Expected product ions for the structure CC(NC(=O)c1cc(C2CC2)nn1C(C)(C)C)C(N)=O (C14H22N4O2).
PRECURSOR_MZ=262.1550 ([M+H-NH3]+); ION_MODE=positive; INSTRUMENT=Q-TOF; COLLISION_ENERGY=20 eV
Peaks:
m/e & Rel. Int. \\
135.0555 & 100.0 \\
178.0991 & 80.2 \\
191.1178 & 71.5 \\
234.1600 & 28.2 \\
179.0934 & 11.2 \\
144.1362 & 6.6 \\
179.1066 & 4.3 \\
193.0245 & 2.7 \\
CCS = 163.5
